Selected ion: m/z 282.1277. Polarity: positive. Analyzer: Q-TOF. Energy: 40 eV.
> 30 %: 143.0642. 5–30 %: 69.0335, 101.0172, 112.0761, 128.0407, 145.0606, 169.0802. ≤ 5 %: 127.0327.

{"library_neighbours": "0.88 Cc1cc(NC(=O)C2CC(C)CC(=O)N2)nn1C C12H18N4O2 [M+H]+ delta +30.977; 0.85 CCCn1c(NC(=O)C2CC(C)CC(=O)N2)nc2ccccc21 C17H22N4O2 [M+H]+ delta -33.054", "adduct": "[M+H]+", "formula": "C13H19N3O2S", "smiles": "CC(C)c1cnc(NC(=O)C2CC(C)CC(=O)N2)s1", "name": "(2S,4S)-4-methyl-6-oxo-N-[5-(propan-2-yl)-1,3-thiazol-2-yl]piperidine-2-carboxamide"}
